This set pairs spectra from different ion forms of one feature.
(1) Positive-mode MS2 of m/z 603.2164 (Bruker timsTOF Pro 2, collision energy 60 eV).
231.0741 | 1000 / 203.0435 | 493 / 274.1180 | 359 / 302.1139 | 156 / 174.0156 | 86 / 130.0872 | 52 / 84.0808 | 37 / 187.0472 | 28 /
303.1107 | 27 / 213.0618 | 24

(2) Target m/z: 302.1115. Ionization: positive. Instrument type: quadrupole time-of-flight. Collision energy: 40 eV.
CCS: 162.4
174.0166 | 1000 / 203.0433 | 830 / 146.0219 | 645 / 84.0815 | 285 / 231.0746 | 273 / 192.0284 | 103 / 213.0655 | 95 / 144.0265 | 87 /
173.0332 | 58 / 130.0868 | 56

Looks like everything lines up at 301.1046 from 603.2164 as [2M+H]+, 301.1042 from 302.1115 as [M+H]+ neutral.
1. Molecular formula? C13H14F3N3O2
2. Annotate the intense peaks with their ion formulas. from the [2M+H]+ precursor, 231.0741 C10H10F3N2O+, 174.0156 C7H3F3NO+, 84.0808 C5H10N+
3. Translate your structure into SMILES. CC1C(=O)NCCCN1C(=O)c1cccc(C(F)(F)F)n1
4. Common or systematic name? 3-methyl-4-[6-(trifluoromethyl)pyridine-2-carbonyl]-1,4-diazepan-2-one
